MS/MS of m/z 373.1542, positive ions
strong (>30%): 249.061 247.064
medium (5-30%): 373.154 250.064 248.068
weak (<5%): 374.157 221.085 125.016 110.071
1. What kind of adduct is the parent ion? [M+H]+
2. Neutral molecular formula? C18H21ClN6O
3. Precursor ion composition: C18H22ClN6O+
4. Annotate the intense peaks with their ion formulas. 247.064 C13H12ClN2O+, 221.085 C12H14ClN2+
5. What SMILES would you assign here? Cc1nn(Cc2ccccc2Cl)c(C)c1C(=O)NC(C)c1ncn(C)n1
6. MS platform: Bruker timsTOF Pro 2
7. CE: 20 eV
8. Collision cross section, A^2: 192.1
